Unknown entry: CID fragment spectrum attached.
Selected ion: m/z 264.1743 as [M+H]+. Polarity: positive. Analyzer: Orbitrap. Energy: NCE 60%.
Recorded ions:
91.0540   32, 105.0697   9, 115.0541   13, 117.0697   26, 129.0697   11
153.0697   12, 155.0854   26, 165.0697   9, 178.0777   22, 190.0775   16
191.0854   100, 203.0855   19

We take [M+H]+, so the intact neutral weighs 264.1743 - 1.0073 = 263.1670 Da.
5 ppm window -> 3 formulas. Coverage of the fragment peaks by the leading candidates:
C9H19F2N7 +0.1 ppm, 59%
C11H25N3O2S +1.0 ppm, 0%
C19H21N -1.4 ppm, 93%
Going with C19H21N here - most fragments fit it, -1.4 ppm off, RDBE 10.
Formulas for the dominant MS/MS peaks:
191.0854 C15H11+, loss of C4H11N
178.0777 C14H10+, loss of C5H12N
155.0854 C12H11+, loss of C7H11N
117.0697 C9H9+, loss of C10H13N
91.0540 C7H7+, loss of C12H15N; benzyl/tropylium
The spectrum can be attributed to protriptyline, C19H21N, CNCCCC1c2ccccc2C=Cc2ccccc21.
Assigned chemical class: Benzenoids > Dibenzocycloheptenes
